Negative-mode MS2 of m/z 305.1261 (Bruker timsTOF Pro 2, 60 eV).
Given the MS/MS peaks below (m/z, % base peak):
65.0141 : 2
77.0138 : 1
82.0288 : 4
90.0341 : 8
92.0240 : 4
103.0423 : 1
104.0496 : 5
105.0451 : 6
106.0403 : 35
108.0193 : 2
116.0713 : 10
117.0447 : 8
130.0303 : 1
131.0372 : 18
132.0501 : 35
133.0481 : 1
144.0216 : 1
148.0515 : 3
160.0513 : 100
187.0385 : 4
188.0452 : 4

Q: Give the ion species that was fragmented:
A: [M-H]-
Q: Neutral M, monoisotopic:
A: 306.1328
Q: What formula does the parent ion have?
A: C14H17N4O4-
Q: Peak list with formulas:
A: 188.0452 C9H6N3O2-; 160.0513 C8H6N3O-; 148.0515 C7H6N3O-; 116.0713 C5H10NO2-; 106.0403 C5H4N3-; 104.0496 C7H6N-; 90.0341 C6H4N-; 82.0288 C4H4NO-
Q: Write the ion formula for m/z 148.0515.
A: C7H6N3O-
Q: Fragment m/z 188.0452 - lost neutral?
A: C5H11NO2
Q: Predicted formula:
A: C14H18N4O4
Q: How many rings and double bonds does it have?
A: 8
Q: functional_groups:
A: carboxylic acid; amide; pyrazole; pyrimidine
Q: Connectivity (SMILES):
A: CCCN(CC(=O)O)C(=O)Cc1c(C)[nH]c2ccnn2c1=O
